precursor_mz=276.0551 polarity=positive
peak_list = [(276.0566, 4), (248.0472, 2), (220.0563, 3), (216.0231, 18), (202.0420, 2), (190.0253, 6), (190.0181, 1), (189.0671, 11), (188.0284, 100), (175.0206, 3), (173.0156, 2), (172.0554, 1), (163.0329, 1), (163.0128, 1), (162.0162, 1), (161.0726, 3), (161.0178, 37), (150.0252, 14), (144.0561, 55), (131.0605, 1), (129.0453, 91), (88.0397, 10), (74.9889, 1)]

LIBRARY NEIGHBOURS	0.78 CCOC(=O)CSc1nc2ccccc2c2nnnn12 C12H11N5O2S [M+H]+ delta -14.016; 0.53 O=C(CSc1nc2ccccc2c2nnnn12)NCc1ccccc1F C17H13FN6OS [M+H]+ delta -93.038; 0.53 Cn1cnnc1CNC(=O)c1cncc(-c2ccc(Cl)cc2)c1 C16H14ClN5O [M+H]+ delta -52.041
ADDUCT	[M+H]+
CANDIDATE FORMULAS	C11H9N5O2S (+0.5 ppm), C12H15Cl2NO2 (-0.6 ppm), C8H10FN5O3S (-3.7 ppm), C7H11F2NO8 (+9.3 ppm); 36 CHNOPSFCl formulas within 10 ppm
FORMULA	C11H9N5O2S
SMILES	COC(=O)CSc1nc2ccccc2c2nnnn12
INSTRUMENT	Bruker timsTOF Pro 2
COLLISION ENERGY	20 eV
CCS	156.7
